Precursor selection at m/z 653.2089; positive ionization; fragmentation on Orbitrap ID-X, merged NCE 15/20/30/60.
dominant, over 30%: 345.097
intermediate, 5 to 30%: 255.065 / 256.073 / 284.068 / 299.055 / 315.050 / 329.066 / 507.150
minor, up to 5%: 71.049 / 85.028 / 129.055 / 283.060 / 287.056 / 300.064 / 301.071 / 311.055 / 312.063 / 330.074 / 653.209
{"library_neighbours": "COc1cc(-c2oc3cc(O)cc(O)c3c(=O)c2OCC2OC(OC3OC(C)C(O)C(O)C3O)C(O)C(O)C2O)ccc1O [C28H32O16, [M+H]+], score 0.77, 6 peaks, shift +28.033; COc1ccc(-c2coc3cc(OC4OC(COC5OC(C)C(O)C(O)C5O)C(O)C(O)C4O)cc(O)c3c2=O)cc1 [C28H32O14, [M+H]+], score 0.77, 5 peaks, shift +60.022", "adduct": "[M+H]+", "neutral_mass": "652.2003", "formula": "C30H36O16", "precursor_ion": "C30H37O16+", "fragments": "507.150 C24H27O12+; 345.097 C18H17O7+; 284.068 C16H12O5+", "neutral_losses": "C6H10O4 (an anhydro-deoxyhexose) to 507.150", "rdbe": "13", "class": "Flavonoid glycosides", "smiles": "COc1cc(-c2cc(=O)c3c(O)cc(OC4OC(COC5OC(C)C(O)C(O)C5O)C(O)C(O)C4O)cc3o2)cc(OC)c1OC"}
